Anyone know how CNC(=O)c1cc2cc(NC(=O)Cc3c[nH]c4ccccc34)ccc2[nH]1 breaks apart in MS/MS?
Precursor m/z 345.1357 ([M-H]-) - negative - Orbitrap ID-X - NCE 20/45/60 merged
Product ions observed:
128.0500 / 8% C9H6N- | 130.0532 / 7% C8H6N2- | 130.0656 / 41% C9H8N- | 131.0609 / 33% C8H7N2- | 157.0400 / 33% C9H5N2O- | 188.0821 / 4% C10H10N3O- | 287.1068 / 2% | 288.1138 / 9% C18H14N3O-
345.1355 / 100% C20H17N4O2-
